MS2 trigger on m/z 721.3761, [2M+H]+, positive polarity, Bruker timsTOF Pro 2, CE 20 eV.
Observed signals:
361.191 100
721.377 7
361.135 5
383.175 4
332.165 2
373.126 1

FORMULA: C23H24N2O2
PRECURSOR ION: C46H49N4O4+
SMILES: O=C1NCC(C(=O)N2CC(c3ccccc3)C3CCCC32)c2ccccc21
